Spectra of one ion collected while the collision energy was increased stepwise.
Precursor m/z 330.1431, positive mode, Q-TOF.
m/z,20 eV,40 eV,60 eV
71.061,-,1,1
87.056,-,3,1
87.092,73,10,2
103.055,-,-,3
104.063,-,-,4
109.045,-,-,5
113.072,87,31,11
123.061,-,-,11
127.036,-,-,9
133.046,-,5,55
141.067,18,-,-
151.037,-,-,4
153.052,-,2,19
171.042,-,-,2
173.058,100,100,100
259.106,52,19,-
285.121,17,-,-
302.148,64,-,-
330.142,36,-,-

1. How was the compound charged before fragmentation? [M+H]+
2. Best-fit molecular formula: C15H18F3N3O2
3. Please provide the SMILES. Cc1cc(C(F)(F)F)ccc1CNC(=O)N1CCNC(=O)C1C
